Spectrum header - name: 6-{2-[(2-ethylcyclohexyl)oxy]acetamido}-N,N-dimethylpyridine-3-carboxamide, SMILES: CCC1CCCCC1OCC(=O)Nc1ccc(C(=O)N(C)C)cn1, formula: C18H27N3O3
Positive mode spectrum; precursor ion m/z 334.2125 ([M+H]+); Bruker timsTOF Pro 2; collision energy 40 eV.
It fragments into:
Ion m/z:
121.040 123.056 133.040 135.056 149.072 163.051 166.098 176.083 178.098 179.046 206.093 224.104
Height:
0.30 0.08 0.07 0.29 0.11 0.41 0.60 0.27 0.46 0.15 1.00 0.37
ion:
[C6H5N2O+] [C6H7N2O+] [C7H5N2O+] [C7H7N2O+] [C8H9N2O+] [C8H7N2O2+] [C8H12N3O+] [C9H10N3O+] [C9H12N3O+] [C8H7N2O3+] [C10H12N3O2+] [C10H14N3O3+]
